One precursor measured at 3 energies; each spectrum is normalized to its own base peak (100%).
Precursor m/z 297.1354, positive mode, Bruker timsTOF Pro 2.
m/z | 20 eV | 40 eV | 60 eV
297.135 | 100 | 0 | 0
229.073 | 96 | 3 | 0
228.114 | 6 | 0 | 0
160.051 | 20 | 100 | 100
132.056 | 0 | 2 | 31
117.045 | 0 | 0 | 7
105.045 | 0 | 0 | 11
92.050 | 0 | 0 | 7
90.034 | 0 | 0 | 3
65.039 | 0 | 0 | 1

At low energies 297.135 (C16H17N4O2+) dominates the spectrum; 160.051 (C8H6N3O+) does so at high energies.
{"adduct": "[M+H]+", "fragments": "229.073 C11H9N4O2+; 160.051 C8H6N3O+; 132.056 C7H6N3+", "formula": "C16H16N4O2", "smiles": "O=C(Nc1nc2ccccc2n1C1CCCC1)c1ccon1"}
